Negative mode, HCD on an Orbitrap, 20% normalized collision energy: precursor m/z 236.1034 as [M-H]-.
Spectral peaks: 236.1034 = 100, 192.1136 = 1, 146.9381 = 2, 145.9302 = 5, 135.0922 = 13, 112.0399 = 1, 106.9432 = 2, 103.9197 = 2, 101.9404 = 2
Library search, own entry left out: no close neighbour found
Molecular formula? C11H15N3O3
What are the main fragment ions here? 135.0922 C8H11N2-
Which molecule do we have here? 2-(1,5-dimethyl-1H-pyrazol-4-yl)-1-methyl-5-oxopyrrolidine-3-carboxylic acid
Connectivity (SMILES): Cc1c(C2C(C(=O)O)CC(=O)N2C)cnn1C
